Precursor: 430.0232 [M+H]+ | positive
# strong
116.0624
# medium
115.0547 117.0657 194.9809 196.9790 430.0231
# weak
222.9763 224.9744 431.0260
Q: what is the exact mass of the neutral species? 429.0147
So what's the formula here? C19H16BrN3O2S
Exercise: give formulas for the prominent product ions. 194.9809 C9H8Br+, 116.0624 C9H8+, 115.0547 C9H7+
Which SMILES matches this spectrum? CC(=O)Nc1ccc2nc(NC(=O)C3(c4ccc(Br)cc4)CC3)sc2c1
Instrument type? Bruker timsTOF Pro 2
Which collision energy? 20/40/60 eV combined
CCS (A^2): 199.9
